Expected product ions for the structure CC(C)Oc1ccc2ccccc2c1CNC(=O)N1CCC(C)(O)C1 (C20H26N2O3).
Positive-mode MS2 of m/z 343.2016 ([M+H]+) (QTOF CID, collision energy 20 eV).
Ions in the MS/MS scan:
84.081 (15), 128.071 (98), 139.087 (3), 157.066 (94), 157.098 (25), 199.112 (100), 343.203 (6)
Collision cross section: 186.5
